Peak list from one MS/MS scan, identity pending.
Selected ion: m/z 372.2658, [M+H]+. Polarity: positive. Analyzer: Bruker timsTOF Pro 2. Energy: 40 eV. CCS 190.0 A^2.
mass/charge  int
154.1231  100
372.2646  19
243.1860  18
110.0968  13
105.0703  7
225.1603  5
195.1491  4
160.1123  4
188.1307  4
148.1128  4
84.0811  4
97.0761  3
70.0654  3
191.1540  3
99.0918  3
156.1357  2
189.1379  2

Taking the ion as [M+H]+, the neutral mass is 372.2658 - 1.0073 = 371.2585 Da.
Exam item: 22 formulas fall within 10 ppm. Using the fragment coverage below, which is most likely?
C20H38NO3P -1.1 ppm, 87%
C22H33N3O2 +3.4 ppm, 99%
C15H30FN9O +7.5 ppm, 100%
Equal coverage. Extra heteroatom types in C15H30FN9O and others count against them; C22H33N3O2 stands (+3.4 ppm, RDBE 8).
Sub-formulas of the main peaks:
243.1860 C16H23N2+, loss of C6H11NO2
225.1603 C12H21N2O2+, loss of C10H13N
195.1491 C11H19N2O+, loss of C11H15NO
188.1307 C12H16N2+, loss of C10H18NO2
160.1123 C11H14N+, loss of C11H20N2O2
154.1231 C9H16NO+, loss of C13H18N2O
148.1128 C10H14N+, loss of C12H20N2O2
110.0968 C7H12N+, loss of C15H22N2O2
105.0703 C8H9+, loss of C14H25N3O2
Substructures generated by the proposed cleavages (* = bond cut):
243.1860 *CCCC(*)N1CCN(CCc2ccccc2)CC1
188.1307 *N1CCN(CCc2ccccc2)CC1
105.0703 *CCc1ccccc1
The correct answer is 1-(oxan-4-yl)-3-[4-(2-phenylethyl)piperazin-1-yl]piperidin-2-one, C22H33N3O2, SMILES O=C1C(N2CCN(CCc3ccccc3)CC2)CCCN1C1CCOCC1.
